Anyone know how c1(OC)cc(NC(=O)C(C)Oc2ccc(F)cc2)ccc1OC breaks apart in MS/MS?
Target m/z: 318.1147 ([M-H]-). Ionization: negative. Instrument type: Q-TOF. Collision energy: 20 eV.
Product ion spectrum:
up to 5%:
138.0330 164.0346 [C8H6NO3-] 206.0824 [C11H12NO3-] 288.0678 [C15H11FNO4-]
5 to 30%:
153.0557 191.0583 [C10H9NO3-] 216.0466 303.0912 [C16H14FNO4-]
over 30%:
111.0254 [C6H4FO-] 231.0704 246.0940 [C14H13FNO2-] 318.1152 [C17H17FNO4-]
CCS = 179.7
